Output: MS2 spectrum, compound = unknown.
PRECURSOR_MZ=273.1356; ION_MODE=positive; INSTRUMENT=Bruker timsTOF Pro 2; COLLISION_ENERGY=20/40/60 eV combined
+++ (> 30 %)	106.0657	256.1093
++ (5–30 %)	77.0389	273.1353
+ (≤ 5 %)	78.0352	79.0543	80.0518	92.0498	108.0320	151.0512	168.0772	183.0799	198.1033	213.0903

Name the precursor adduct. [M+H]+
Calc. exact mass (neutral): 272.1273
The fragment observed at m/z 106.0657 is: C7H8N+
What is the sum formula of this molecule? C14H16N4O2
functional_groups: amide; methoxy; aniline nitrogen; pyridine
Compound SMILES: COc1ncc(NCc2cccnc2C)cc1C(N)=O
